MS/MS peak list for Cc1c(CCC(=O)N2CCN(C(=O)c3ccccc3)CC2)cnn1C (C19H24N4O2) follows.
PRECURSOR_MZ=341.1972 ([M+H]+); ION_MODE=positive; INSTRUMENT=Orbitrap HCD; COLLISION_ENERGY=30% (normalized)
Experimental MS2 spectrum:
ABUNDANT: 105.0334; 151.0866; 171.0554; 191.1181
LESS ABUNDANT: 109.0759; 131.0854; 166.0976; 341.1956
